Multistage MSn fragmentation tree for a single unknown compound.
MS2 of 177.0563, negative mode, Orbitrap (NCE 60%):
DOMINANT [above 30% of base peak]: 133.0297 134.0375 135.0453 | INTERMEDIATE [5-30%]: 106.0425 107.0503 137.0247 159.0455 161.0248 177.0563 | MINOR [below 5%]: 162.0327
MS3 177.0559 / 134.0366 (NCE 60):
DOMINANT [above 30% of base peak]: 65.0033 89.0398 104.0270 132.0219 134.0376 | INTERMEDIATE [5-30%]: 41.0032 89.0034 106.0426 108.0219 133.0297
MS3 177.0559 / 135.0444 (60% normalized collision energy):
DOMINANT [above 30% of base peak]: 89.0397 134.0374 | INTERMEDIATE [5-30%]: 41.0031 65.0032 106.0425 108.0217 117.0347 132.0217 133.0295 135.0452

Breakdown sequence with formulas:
C10H9O3-, minus C2H3O gives C8H6O2-
C10H9O3-, minus C2H2O gives C8H7O2-
ADDUCT: [M-H]-
FORMULA: C10H10O3
CLASS: Phenylpropanoids and polyketides / Cinnamic acids and derivatives
SMILES: CC(=O)C=Cc1ccc(O)c(O)c1
NAME: Osmundacetone
